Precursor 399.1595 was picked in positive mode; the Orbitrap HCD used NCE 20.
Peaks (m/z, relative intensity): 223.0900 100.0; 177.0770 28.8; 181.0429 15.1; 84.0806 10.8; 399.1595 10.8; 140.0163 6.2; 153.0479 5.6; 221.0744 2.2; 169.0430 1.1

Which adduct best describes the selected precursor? [M+H]+
Best-fit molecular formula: C19H22N6O2S
Interpreted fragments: 223.0900 C11H15N2OS+; 181.0429 C8H9N2OS+; 177.0770 C8H9N4O+
Q: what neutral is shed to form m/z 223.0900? C8H8N4O
Functional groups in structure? amide; piperidine; pyrazole; thiazole; pyrimidine
Which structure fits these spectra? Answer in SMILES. Cc1ncc(CC(=O)N2CCC(Oc3ncc(-c4cnn(C)c4)cn3)CC2)s1
